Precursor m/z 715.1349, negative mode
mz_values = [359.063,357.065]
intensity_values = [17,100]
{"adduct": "[2M-H]-", "formula": "C18H15ClN2O4", "instrument": "Bruker timsTOF Pro 2", "collision_energy": "20 eV", "ccs": "256.6"}
